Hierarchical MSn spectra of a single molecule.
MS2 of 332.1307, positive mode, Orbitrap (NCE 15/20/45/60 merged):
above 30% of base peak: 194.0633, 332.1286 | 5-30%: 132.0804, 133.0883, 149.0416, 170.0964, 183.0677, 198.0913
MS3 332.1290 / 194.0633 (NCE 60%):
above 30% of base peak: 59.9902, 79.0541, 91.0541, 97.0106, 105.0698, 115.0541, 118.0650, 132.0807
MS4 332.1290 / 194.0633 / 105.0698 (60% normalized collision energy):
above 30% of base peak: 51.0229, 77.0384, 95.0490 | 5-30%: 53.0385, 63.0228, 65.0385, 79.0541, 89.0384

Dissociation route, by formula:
C18H22NO3S+, minus C8H10O2 gives C10H12NOS+
ADDUCT	[M+H]+
FORMULA	C18H21NO3S
SMILES	COc1cccc(C(=O)c2c(N)sc3c2CCC(C)C3)c1OC
